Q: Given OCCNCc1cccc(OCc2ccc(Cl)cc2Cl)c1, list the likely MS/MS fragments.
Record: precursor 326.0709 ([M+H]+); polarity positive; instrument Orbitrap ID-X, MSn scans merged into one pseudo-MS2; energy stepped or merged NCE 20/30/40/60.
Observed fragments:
```text
158.9763,100
265.0179,67
165.0699,30
194.0726,25
89.0385,22
163.0543,16
326.0706,16
122.9996,16
202.0544,15
167.0856,15
193.0648,12
164.0621,10
```
